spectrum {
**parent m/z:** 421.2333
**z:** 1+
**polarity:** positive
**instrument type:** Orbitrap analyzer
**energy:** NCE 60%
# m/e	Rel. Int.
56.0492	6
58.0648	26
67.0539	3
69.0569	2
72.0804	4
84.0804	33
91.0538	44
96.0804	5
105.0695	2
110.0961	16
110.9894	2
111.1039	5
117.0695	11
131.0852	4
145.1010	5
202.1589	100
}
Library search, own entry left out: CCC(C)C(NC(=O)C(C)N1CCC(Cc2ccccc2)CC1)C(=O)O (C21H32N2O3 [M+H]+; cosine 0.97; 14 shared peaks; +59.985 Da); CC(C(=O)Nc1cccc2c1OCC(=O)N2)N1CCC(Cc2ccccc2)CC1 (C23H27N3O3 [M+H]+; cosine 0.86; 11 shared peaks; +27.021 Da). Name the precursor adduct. [M+H]+. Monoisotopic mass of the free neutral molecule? 420.2274. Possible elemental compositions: C23H28N6O2 (-3.2 ppm), C25H31F3O2 (-3.8 ppm), C21H35F2O4P (+4.6 ppm); 49 CHNOPSFCl formulas within 5 ppm. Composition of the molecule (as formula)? C23H28N6O2. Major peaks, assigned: 202.1589 C14H20N+, 117.0695 C9H9+, 110.0961 C7H12N+, 96.0804 C6H10N+, 91.0538 C7H7+, 84.0804 C5H10N+, 58.0648 C3H8N+, 56.0492 C3H6N+. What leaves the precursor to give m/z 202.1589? C9H9N5O2. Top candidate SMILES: Cc1cn2c3c(=O)[nH]c(=O)n(C)c3nc2n1CCN1CCC(Cc2ccccc2)CC1.
